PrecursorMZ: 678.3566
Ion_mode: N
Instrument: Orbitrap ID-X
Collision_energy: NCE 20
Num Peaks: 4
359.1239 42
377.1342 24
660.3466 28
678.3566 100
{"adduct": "[M-H]-", "formula": "C30H49N9O9", "precursor_ion": "C30H48N9O9-", "fragments": "660.3466 C30H46N9O8-, 359.1239 C18H19N2O6-", "class": "Amino acids, peptides, and analogues", "smiles": "CC(C)C(NC(=O)C(CC(=O)O)NC(=O)C(CCCCN)NC(=O)C(N)CCCN=C(N)N)C(=O)NC(Cc1ccc(O)cc1)C(=O)O", "name": "Thymopentin"}
